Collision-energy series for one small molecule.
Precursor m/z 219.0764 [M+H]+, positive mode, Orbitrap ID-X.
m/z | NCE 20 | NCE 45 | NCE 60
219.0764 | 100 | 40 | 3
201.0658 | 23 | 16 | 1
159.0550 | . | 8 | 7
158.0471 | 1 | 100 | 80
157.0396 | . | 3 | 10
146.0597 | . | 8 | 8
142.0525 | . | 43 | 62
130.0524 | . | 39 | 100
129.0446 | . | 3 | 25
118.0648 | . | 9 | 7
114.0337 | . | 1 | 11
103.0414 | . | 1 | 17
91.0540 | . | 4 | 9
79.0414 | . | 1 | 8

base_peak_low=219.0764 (C11H11N2O3+); base_peak_high=130.0524 (C8H6N2+)
Molecular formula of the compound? C11H10N2O3. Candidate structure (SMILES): COc1ccc(-n2ccc(C(=O)O)n2)cc1.
